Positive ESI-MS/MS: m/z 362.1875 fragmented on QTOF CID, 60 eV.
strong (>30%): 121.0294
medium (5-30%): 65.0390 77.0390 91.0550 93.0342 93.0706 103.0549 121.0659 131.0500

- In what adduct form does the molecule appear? [M+H]+
- Neutral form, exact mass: 361.1790
- What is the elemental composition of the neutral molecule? C22H23N3O2
- Fragment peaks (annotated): 121.0659 C8H9O+, 121.0294 C7H5O2+, 93.0342 C6H5O+
- Diagnostic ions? 77.0390 = phenyl
- Translate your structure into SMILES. CCOc1ccccc1C(=O)Nc1c(C)c(C2CC2)nn1-c1ccccc1
- What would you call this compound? N-(3-cyclopropyl-4-methyl-1-phenyl-1H-pyrazol-5-yl)-2-ethoxybenzamide
